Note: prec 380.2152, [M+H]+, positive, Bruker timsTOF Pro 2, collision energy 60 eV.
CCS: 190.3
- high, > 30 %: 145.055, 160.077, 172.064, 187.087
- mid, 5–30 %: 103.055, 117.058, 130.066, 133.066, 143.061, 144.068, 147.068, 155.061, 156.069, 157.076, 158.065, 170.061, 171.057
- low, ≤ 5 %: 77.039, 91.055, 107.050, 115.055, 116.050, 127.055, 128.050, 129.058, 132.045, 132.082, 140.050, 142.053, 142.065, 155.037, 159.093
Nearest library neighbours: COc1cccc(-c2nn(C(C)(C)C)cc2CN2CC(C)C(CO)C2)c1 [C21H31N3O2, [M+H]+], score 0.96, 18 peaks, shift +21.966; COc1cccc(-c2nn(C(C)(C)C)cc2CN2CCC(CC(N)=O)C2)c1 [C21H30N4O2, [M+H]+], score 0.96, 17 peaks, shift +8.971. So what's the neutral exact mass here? 379.2071. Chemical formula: C20H27F2N3O2. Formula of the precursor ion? C20H28F2N3O2+. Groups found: methoxy; tertiary amine; benzene ring; pyrrolidine; pyrazole. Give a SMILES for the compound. COc1cccc(-c2nn(C(C)(C)C)cc2CN2CCC(OC(F)F)C2)c1.
